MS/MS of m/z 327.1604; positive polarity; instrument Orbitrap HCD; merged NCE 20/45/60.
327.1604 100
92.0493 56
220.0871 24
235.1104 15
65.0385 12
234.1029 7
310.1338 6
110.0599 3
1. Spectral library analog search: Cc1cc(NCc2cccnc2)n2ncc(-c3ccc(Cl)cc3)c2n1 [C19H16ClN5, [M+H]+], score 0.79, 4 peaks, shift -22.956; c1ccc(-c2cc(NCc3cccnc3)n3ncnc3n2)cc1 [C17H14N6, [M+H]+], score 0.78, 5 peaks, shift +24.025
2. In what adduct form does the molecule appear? [M+H]+
3. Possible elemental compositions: C21H18N4 (-0.1 ppm), C14H28Cl2N2O2 (+1.0 ppm), C14H24F2O6 (-3.0 ppm), C20H22O4 (+4.0 ppm); 22 CHNOPSFCl formulas within 5 ppm
4. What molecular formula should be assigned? C21H18N4
5. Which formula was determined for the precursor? C21H19N4+
6. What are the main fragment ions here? 235.1104 C15H13N3+, 220.0871 C14H10N3+, 92.0493 C6H6N+
7. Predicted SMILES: Cc1ccc2nc(NCc3cccnc3)nc(-c3ccccc3)c2c1
